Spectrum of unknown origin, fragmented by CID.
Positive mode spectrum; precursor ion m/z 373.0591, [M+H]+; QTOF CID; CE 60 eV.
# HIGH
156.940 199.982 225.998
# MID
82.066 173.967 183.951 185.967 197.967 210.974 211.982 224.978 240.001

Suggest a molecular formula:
C13H15BrF2N6
Structure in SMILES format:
FC(F)n1ccnc1CN1CCN(c2ncc(Br)cn2)CC1
